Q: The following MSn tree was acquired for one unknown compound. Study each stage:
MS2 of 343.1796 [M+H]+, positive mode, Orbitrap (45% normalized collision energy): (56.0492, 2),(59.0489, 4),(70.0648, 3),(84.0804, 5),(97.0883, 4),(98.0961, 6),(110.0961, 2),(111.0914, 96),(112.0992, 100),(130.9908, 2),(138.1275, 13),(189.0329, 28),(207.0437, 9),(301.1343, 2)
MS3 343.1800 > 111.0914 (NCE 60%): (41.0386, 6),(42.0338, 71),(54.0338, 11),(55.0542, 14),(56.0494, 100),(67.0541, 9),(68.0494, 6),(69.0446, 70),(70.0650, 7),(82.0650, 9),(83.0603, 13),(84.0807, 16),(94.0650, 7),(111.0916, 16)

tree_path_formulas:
C15H27N4O3S+ -(C9H16N2O3S)-> C6H11N2+
1. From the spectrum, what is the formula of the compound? C15H26N4O3S
2. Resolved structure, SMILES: COCCn1cc(S(=O)(=O)N2CC(N3CCCC3)CC2C)cn1
